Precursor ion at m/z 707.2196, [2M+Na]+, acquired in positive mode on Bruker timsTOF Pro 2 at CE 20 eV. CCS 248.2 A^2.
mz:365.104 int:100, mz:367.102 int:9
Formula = C17H18N4O2S
Precursor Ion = C34H36N8NaO4S2+
